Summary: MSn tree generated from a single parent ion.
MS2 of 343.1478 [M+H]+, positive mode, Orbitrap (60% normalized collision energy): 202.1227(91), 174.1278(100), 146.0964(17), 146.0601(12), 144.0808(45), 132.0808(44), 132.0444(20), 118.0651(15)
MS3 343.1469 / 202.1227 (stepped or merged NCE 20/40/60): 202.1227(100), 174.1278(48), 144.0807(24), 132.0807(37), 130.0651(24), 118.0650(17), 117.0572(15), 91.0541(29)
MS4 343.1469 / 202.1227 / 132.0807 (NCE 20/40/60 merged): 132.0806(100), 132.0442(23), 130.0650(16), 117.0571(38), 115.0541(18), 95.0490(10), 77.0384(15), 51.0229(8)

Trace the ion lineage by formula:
C19H23N2O2S+, minus C6H7NOS gives C13H16NO+, minus C4H6O gives C9H10N+
{"formula": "C19H22N2O2S", "smiles": "CCC(C(=O)NCc1cccs1)N1C(=O)CCCc2ccccc21", "name": "2-(2-OXO-2,3,4,5-TETRAHYDRO-1H-1-BENZAZEPIN-1-YL)-N-[(THIOPHEN-2-YL)METHYL]BUTANAMIDE"}
